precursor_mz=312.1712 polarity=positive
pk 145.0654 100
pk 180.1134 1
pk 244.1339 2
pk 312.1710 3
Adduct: [M+H]+
Candidate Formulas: C18H21N3O2 (+1.8 ppm), C12H23F2N3O4 (-5.6 ppm), C12H26ClN3O4 (+8.8 ppm), C13H19F2N7 (-9.9 ppm); 26 CHNOPSFCl formulas within 10 ppm
Formula: C18H21N3O2
Smiles: COC1CC(c2ncc[nH]2)N(CC2=Cc3ccccc3OC2)C1
Name: 2-[(2S,4R)-1-[(2H-chromen-3-yl)methyl]-4-methoxypyrrolidin-2-yl]-1H-imidazole
Instrument: Bruker timsTOF Pro 2
Collision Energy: 20 eV
Ccs: 171.2
